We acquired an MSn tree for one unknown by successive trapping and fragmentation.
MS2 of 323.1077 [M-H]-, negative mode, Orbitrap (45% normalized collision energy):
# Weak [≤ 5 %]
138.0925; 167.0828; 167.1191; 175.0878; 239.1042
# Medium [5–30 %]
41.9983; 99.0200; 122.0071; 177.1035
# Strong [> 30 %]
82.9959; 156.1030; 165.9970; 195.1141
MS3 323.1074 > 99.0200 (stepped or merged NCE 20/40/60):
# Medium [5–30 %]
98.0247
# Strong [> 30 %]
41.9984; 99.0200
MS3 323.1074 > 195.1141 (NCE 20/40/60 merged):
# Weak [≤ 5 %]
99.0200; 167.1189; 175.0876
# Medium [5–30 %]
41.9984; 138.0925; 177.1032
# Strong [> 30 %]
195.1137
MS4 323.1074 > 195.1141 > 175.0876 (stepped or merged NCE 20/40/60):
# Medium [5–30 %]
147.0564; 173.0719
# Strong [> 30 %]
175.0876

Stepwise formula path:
C15H19N2O4S- -(C12H16O2S)-> C3H3N2O2-
C15H19N2O4S- -(C5H4O2S)-> C10H15N2O2- -(H4O)-> C10H11N2O-
1. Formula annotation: C15H20N2O4S
2. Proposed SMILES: C1CCN(C(=O)CNC(=O)c2cccs2)CC1CCC(=O)O
